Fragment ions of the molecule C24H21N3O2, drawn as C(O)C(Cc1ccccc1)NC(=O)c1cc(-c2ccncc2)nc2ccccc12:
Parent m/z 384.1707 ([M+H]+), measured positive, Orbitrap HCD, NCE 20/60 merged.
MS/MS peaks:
(205.076, 7) [C14H9N2+]  (206.083, 100) [C14H10N2+]  (207.099, 12)  (220.099, 7)  (238.073, 10)  (250.097, 21) [C15H12N3O+]  (251.081, 3)  (384.171, 65) [C24H22N3O2+]
